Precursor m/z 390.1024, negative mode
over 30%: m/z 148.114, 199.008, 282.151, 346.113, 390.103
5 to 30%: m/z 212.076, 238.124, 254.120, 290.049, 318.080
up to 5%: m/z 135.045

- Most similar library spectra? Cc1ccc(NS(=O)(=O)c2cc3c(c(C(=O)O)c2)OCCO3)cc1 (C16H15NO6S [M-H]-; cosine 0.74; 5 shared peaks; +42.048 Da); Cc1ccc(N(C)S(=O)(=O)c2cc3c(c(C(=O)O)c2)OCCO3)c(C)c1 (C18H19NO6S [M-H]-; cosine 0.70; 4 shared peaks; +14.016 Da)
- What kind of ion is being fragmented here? [M-H]-
- Determine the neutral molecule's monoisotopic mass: 391.1090
- Possible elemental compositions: C11H23ClFN5O5S (+1.1 ppm), C19H21NO6S (+1.8 ppm), C18H24Cl2FNO3 (-5.2 ppm), C13H26ClNO8S (+7.4 ppm); 137 CHNOPSFCl formulas within 10 ppm
- What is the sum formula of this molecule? C19H21NO6S
- Major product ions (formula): 346.113 C18H20NO4S-; 199.008 C8H7O4S-; 148.114 C10H14N-
- List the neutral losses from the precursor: CO2 (carbon dioxide) to 346.113
- Propose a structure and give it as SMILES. CCCCN(c1ccccc1C(=O)O)S(=O)(=O)c1ccc2c(c1)OCCO2
- Which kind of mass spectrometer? Bruker timsTOF Pro 2
- Which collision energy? 20 eV
- CCS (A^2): 184.8
